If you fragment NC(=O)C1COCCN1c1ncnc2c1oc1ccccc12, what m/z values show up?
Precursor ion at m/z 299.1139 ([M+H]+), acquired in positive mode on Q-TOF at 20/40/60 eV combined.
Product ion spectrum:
Big peaks, > 30 % at m/z 299.1147 [C15H15N4O3+].
Mid-size peaks, 5–30 % at m/z 170.0483 [C10H6N2O+] 171.0554 [C10H7N2O+] 197.0719 [C12H9N2O+] 198.0737 209.0735 [C13H9N2O+] 210.0677 [C12H8N3O+] 224.0824 [C13H10N3O+] 225.0900 254.0930 [C14H12N3O2+].
Small peaks, ≤ 5 % at m/z 184.0635 185.0715 186.0675 [C10H8N3O+] 208.0873 [C13H10N3+] 212.0829 [C12H10N3O+] 255.0996 [C14H13N3O2+].
Ion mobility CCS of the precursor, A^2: 165.8
